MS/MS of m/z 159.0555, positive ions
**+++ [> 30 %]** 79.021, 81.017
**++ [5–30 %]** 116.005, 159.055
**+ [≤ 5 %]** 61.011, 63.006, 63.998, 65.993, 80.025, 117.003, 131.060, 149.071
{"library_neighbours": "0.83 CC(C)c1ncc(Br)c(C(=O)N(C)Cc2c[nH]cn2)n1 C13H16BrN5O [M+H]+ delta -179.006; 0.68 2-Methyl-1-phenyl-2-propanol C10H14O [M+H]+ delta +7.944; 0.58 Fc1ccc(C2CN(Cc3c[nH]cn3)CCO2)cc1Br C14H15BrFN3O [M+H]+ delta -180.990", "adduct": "[M+H-H2O]+", "candidate_formulas": "C9H8N2O2 (+1.2 ppm)", "formula": "C9H8N2O2", "groups": "carboxylic acid; pyridine; imidazole", "smiles": "c1c(C)ccn2cnc(C(=O)O)c12", "name": "7-methylimidazo[1,5-a]pyridine-1-carboxylic acid", "instrument": "Orbitrap ID-X", "collision_energy": "NCE 20"}
